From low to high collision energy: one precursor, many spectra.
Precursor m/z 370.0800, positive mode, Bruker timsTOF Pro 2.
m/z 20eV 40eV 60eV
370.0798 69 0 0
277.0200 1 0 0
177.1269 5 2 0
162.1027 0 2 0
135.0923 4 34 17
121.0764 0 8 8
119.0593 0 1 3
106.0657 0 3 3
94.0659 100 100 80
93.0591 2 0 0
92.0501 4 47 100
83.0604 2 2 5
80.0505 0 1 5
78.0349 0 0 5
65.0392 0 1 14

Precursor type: [M+H]+. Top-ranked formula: C16H17ClFN3O2S. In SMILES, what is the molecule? O=S(=O)(c1cc(F)ccc1Cl)N1CCN(Cc2cccnc2)CC1.
